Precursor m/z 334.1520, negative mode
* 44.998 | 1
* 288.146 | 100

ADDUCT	[M+HCOO]-
NEUTRAL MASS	289.1539
CANDIDATE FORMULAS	C14H19N5O2 (-0.3 ppm), C14H27NOS2 (+1.4 ppm), C11H23ClF3N3 (+1.9 ppm), C11H20FN5O3 (-4.2 ppm), C13H23NO6 (+4.4 ppm); 8 CHNOPSFCl formulas within 5 ppm
FORMULA	C14H19N5O2
FRAGMENTS	288.146 C14H18N5O2-
NEUTRAL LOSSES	CH2O2 (formic acid from the adduct) to 288.146
SMILES	Cc1cc(=O)[nH]c(NC2CC(Cn3cccn3)CC2O)n1
INSTRUMENT	Orbitrap ID-X
COLLISION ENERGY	NCE 15
